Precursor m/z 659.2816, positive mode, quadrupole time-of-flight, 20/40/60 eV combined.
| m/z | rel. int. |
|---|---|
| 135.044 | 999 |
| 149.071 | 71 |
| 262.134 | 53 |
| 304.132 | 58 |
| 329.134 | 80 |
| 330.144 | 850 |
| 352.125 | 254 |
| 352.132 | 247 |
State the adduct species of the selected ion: [2M+H]+
What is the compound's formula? C17H19N3O4
Fragmentation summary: 330.144 C17H20N3O4+; 149.071 C8H9N2O+; 135.044 C8H7O2+
Can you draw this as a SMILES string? COc1ccccc1C(=O)N1CCCCC1c1[nH]ncc1C(=O)O
